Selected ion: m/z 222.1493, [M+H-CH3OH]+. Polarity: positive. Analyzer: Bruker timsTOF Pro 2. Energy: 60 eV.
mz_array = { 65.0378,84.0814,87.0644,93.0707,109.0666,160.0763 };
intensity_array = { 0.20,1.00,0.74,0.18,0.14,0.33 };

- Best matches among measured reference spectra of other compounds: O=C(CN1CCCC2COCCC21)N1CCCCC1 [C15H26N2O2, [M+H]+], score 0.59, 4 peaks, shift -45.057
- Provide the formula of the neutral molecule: C14H23NO3
- Main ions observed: 160.0763 C10H10NO+, 84.0814 C5H10N+, 65.0378 C5H5+
- Structure, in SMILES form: C=C(C)C1OCCC1C(=O)NC1CCCC1OC
